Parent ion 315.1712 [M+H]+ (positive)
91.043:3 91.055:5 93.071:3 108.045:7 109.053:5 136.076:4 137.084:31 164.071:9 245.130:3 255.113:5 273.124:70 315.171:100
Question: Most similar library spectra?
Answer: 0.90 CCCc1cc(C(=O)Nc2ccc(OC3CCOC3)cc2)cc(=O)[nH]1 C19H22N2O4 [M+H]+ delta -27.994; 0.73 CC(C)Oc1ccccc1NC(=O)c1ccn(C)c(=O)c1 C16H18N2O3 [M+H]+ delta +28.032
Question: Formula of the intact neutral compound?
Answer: C18H22N2O3
Question: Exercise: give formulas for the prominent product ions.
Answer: 273.124 C15H17N2O3+, 255.113 C15H15N2O2+, 164.071 C9H10NO2+, 137.084 C8H11NO+, 136.076 C8H10NO+, 109.053 C6H7NO+, 108.045 C6H6NO+, 91.055 C7H7+
Question: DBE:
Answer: 9
Question: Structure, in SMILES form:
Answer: CCCc1cc(C(=O)Nc2ccc(OC(C)C)cc2)cc(=O)[nH]1
Question: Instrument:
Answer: Bruker timsTOF Pro 2
Question: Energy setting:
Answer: 20/40/60 eV combined
Question: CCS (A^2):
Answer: 183.8
